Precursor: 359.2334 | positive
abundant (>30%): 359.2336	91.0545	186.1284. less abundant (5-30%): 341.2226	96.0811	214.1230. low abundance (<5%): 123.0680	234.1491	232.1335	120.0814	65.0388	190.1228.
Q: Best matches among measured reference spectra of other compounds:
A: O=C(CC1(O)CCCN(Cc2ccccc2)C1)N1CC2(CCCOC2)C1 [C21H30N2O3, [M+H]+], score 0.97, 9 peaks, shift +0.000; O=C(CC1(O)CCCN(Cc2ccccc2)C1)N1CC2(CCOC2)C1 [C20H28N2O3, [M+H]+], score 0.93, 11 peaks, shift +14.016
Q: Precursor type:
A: [M+H]+
Q: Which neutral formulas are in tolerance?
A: C21H30N2O3 (+1.3 ppm), C16H31ClN6O (+3.7 ppm), C13H31FN4O6 (+9.4 ppm); 29 CHNOPSFCl formulas within 10 ppm
Q: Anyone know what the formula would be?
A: C21H30N2O3
Q: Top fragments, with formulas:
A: 341.2226 C21H29N2O2+; 214.1230 C14H16NO+; 186.1284 C13H16N+; 96.0811 C6H10N+; 91.0545 C7H7+
Q: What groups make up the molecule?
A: amide; alcohol; tertiary amine; benzene ring; piperidine; morpholine
Q: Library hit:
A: 2-(1-benzyl-3-hydroxypiperidin-3-yl)-1-{5-oxa-8-azaspiro[3.5]nonan-8-yl}ethan-1-one
Q: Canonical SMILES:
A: O=C(CC1(O)CCCN(Cc2ccccc2)C1)N1CCOC2(CCC2)C1
Q: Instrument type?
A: Bruker timsTOF Pro 2
Q: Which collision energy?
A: 20/40/60 eV combined
Q: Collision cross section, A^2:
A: 187.4
